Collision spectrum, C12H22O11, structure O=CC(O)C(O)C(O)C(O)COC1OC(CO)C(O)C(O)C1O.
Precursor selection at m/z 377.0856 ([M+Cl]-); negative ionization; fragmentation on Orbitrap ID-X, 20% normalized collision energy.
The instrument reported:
>30%: 179.0559 [C6H11O6-], 377.0842
5-30%: 89.0243 [C3H5O3-], 101.0244 [C4H5O3-], 161.0455 [C6H9O5-], 221.0662 [C8H13O7-], 341.1077 [C12H21O11-]
<5%: 119.0352 [C4H7O4-], 143.0350 [C6H7O4-], 155.0350 [C7H7O4-], 281.0877 [C10H17O9-]
